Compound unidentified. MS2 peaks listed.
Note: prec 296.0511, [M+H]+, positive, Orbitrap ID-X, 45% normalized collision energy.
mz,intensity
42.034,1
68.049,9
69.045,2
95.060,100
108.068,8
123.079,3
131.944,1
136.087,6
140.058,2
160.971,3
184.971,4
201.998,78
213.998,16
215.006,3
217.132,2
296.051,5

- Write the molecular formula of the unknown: C11H14BrN5
- Resolved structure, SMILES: Cc1nc(C)c(Br)c(NCCc2ccn[nH]2)n1
